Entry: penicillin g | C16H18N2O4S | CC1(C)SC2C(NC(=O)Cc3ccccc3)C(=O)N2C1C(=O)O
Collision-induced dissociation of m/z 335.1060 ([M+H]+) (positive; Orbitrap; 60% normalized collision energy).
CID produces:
strong (>30%): 91.054 [C7H7+] 114.037 [C5H8NS+]
medium (5-30%): 43.018 [C2H3O+] 44.979 [CHS+] 70.065 [C4H8N+] 81.044 [C4H5N2+] 87.026 [C4H7S+] 98.023 [C4H4NO2+] 128.053 [C6H10NS+] 159.092 [C10H11N2+] 160.043 [C6H10NO2S+] 176.071 [C10H10NO2+]
